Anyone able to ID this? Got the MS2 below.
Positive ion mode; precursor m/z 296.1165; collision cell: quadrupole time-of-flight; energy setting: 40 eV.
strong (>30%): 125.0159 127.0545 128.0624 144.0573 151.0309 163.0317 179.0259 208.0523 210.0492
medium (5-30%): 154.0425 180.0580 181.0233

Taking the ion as [M+H]+, the neutral mass is 296.1165 - 1.0073 = 295.1092 Da.
The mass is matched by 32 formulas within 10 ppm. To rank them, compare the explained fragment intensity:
C14H18ClN3O2 +1.6 ppm, 90%
C7H15ClFN9O +6.8 ppm, 86%
C13H18N3O3P +2.2 ppm, 84%
Consensus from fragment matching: C14H18ClN3O2 (+1.6 ppm error, RDBE 7).
Peak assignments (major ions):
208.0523 C11H11ClNO+, loss of C3H8N2O
180.0580 C10H11ClN+, loss of C4H8N2O2
179.0259 C10H8ClO+, loss of C4H11N3O
163.0317 C10H8Cl+, loss of C4H11N3O2
154.0425 C8H9ClN+, loss of C6H10N2O2
151.0309 C9H8Cl+, loss of C5H11N3O2
128.0624 C10H8+, loss of C4H11ClN3O2
127.0545 C10H7+, loss of C4H12ClN3O2
125.0159 C7H6Cl+, loss of C7H13N3O2; chlorobenzyl
Candidate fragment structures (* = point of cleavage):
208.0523 *C(=O)C1CNCC1c1ccc(Cl)cc1
180.0580 *C1CNCC1c1ccc(Cl)cc1
154.0425 *NCC(*)c1ccc(Cl)cc1
125.0159 *C(*)c1ccc(Cl)cc1
These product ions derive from c1cc(Cl)ccc1C1CNCC1C(=O)NC(C)C(N)=O, molecular formula C14H18ClN3O2.
